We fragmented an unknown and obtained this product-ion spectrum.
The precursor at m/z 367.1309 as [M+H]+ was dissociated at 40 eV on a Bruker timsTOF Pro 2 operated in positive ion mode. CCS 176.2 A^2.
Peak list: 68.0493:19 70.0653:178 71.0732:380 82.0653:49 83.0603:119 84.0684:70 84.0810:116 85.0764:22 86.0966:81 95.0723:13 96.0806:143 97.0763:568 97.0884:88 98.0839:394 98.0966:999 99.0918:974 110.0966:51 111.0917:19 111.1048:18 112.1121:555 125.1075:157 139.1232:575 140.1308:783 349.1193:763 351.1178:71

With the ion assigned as [M+H]+, the free molecule has mass 367.1309 - 1.0073 = 366.1236.
Formula: C15H21F3N2O3S, +3.1 ppm, RDBE 5 (one of 113 candidates at 10 ppm).
Annotated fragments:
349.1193 C15H20F3N2O2S+, loss of water (H2O)
140.1308 C8H16N2+, loss of C7H6F3O3S
139.1232 C8H15N2+, loss of C7H7F3O3S
112.1121 C7H14N+, loss of C8H8F3NO3S
99.0918 C5H11N2+, loss of C10H11F3O3S
98.0966 C6H12N+, loss of C9H10F3NO3S
98.0839 C5H10N2+, loss of C10H12F3O3S
97.0763 C5H9N2+, loss of C10H13F3O3S
71.0732 C4H9N+, loss of C11H13F3NO3S
Possible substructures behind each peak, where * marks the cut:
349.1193 *C(C)(C)CN1CCN(S(=O)(=O)c2ccccc2C(F)(F)F)CC1
140.1308 *N1CCN(CC(*)(C)C)CC1
139.1232 *N1CCN(CC(*)(C)C)CC1
99.0918 *CN1CCN(*)CC1
This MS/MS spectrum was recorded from CC(C)(O)CN1CCN(S(=O)(=O)c2ccccc2C(F)(F)F)CC1, which has the formula C15H21F3N2O3S.
